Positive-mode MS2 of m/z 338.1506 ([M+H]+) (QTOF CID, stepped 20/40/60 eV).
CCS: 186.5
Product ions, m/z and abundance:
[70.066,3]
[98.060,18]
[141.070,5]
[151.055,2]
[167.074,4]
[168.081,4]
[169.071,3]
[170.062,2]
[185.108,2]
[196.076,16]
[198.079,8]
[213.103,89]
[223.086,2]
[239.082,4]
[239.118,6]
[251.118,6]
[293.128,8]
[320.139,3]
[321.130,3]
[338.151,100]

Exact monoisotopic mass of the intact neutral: 337.1426
Parent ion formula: C19H20N3O3+
Interpreted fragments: 293.128 C18H17N2O2+, 213.103 C13H13N2O+, 198.079 C12H10N2O+, 196.076 C13H10NO+, 98.060 C5H8NO+
Which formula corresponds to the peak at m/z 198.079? C12H10N2O+
What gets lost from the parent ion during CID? CH3NO (formamide (or NH3 + CO)) to 293.128
State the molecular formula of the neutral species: C19H19N3O3
DBE: 12
Which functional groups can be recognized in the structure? amide, lactam, benzene ring, pyridine
Exam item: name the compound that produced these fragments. (2R)-N-[6-(2,3-dihydro-1-benzofuran-5-yl)pyridin-2-yl]-6-oxopiperidine-2-carboxamide
Give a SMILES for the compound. O=C1CCCC(C(=O)Nc2cccc(-c3ccc4c(c3)CCO4)n2)N1
